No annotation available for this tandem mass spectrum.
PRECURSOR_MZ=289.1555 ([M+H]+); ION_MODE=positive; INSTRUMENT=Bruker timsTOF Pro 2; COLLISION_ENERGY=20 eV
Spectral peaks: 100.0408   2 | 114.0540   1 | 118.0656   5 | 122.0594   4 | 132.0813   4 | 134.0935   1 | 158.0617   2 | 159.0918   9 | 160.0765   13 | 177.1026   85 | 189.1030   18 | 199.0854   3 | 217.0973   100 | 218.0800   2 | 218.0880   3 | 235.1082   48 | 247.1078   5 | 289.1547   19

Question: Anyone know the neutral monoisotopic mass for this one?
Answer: 288.1474
Question: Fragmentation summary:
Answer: 247.1078 C13H15N2O3+; 235.1082 C12H15N2O3+; 217.0973 C12H13N2O2+; 189.1030 C11H13N2O+; 177.1026 C10H13N2O+; 160.0765 C10H10NO+; 159.0918 C10H11N2+; 118.0656 C8H8N+
Question: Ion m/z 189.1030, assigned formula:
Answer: C11H13N2O+
Question: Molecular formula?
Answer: C16H20N2O3
Question: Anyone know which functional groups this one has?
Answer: amide, lactam, benzene ring
Question: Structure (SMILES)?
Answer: CC1CN(C(=O)COCC2CC2)c2ccccc2C(=O)N1
Question: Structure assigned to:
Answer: 1-[2-(cyclopropylmethoxy)acetyl]-3-methyl-2,3,4,5-tetrahydro-1H-1,4-benzodiazepin-5-one
